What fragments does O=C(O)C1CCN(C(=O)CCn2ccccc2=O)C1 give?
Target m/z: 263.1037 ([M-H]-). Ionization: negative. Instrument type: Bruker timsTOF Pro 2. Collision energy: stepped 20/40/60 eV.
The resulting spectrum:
<pre>
70.029 ... 2 <C3H4NO->
94.030 ... 100 <C5H4NO->
114.056 ... 6 <C5H8NO2->
124.076 ... 11 <C7H10NO->
168.066 ... 73 <C8H10NO3->
263.103 ... 7 <C13H15N2O4->
</pre>
CCS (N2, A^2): 170.6
